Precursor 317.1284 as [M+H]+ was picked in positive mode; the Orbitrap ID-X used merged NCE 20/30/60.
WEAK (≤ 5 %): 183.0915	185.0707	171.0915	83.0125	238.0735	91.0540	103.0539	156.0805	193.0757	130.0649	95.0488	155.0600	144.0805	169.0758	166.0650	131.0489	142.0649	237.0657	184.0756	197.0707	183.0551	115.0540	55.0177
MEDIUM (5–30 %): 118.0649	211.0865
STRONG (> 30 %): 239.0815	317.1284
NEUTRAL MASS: 316.1212
NEUTRAL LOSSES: C6H6 (benzene) to 239.0815
FORMULA: C20H16N2O2
SMILES: Cc1c(C#N)c(O)c(Cc2ccccc2)c(=O)n1-c1ccccc1
